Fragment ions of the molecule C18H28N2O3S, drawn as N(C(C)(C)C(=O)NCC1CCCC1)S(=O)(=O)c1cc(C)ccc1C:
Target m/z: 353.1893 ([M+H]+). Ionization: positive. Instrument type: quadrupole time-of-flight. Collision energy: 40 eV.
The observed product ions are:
mz,intensity
79.0547,6
83.0861,8
86.0604,10
105.0703,100
125.0424,6
140.1437,36
168.1389,10
169.0321,10
